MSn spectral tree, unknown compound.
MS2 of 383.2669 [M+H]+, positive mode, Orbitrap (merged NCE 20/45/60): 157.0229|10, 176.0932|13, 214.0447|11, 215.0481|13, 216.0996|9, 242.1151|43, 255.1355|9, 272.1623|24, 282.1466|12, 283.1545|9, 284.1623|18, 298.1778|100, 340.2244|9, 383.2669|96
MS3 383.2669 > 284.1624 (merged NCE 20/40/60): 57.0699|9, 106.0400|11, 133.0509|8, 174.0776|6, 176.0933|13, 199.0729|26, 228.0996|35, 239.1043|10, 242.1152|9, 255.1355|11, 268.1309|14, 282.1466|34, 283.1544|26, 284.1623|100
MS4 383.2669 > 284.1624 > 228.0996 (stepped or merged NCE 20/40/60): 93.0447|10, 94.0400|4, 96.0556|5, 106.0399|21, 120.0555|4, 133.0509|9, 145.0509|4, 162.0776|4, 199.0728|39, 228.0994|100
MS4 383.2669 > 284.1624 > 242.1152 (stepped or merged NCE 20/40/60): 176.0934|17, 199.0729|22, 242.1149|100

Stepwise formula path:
C20H31N8+ -(C6H13N)-> C14H18N7+ -(C4H8)-> C10H10N7+
C20H31N8+ -(C6H13N)-> C14H18N7+ -(C3H6)-> C11H12N7+
- Empirical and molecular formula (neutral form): C20H30N8
- Give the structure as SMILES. CC(C)C1CN(c2nc(Nc3cc(C(C)(C)C)[nH]n3)c3cc[nH]c3n2)CCN1
- Proposed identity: spastazoline
